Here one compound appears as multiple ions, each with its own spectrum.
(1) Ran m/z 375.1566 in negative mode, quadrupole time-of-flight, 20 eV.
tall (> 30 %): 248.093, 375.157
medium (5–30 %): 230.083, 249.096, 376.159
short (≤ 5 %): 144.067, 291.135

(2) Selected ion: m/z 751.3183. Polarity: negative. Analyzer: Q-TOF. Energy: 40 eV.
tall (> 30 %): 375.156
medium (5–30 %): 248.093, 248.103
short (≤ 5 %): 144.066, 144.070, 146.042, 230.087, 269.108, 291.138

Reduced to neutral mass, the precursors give 376.1639 from 375.1566 as [M-H]-, 376.1628 from 751.3183 as [2M-H]-.
1. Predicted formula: C19H24N2O6
2. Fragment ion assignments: from the [M-H]- precursor, 291.135 C15H19N2O4-, 230.083 C13H12NO3-, 144.067 C6H10NO3-
3. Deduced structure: COc1ccc(CN2CC(C(=O)N3CCOC(CC(=O)O)C3)CC2=O)cc1
